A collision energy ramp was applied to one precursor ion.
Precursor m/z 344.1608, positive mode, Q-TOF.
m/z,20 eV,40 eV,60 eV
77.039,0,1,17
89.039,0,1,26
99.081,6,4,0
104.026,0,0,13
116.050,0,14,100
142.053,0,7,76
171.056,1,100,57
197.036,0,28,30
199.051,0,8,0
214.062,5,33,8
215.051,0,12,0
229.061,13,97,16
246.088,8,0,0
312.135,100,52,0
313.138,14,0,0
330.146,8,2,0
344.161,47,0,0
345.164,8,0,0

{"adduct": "[M+H]+", "fragments": "312.135 C17H18N3O3+; 229.061 C12H9N2O3+; 214.062 C11H8N3O2+; 197.036 C11H5N2O2+; 171.056 C10H7N2O+; 142.053 C9H6N2+; 77.039 C6H5+", "formula": "C18H21N3O4", "name": "methyl 5-{[1-(oxolan-2-yl)ethyl]carbamoyl}-1-phenyl-1H-pyrazole-3-carboxylate", "smiles": "COC(=O)c1cc(C(=O)NC(C)C2CCCO2)n(-c2ccccc2)n1"}
